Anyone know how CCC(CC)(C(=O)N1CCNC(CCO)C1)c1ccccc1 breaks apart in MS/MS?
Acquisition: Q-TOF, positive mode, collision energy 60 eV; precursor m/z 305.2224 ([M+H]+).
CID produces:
# Intense
91.0549, 105.0707
# Moderate
77.0390, 79.0546, 103.0551
# Faint
65.0391
CCS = 174.5
